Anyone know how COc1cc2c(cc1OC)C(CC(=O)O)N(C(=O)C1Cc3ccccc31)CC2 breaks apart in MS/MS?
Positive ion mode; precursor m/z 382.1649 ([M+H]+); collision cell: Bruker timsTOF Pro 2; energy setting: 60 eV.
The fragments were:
peak|Mass|INTENSITY|Annotation
1|103.0545|100|C8H7+
2|105.0701|29|C8H9+
3|192.1026|29|C11H14NO2+
4|190.0870|20|C11H12NO2+
5|77.0388|20|C6H5+
6|175.0662|20|
7|146.0630|19|
8|176.0706|15|C10H10NO2+
9|177.0784|12|C10H11NO2+
10|145.0621|11|
Ion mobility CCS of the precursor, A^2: 193.8
